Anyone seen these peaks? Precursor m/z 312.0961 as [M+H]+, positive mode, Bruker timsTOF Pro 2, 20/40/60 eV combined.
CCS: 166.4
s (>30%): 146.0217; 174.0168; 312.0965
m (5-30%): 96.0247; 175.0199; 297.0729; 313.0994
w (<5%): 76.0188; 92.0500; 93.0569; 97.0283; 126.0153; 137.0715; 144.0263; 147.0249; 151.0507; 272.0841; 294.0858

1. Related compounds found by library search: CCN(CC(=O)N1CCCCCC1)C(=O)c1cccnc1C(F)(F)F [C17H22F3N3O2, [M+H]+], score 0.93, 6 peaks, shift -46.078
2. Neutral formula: C14H12F3N3O2
3. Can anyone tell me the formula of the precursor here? C14H13F3N3O2+
4. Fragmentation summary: 297.0729 C13H10F3N3O2+, 174.0168 C7H3F3NO+, 146.0217 C6H3F3N+, 92.0500 C6H6N+
5. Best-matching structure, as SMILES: COc1ncc(C)cc1NC(=O)c1cccnc1C(F)(F)F
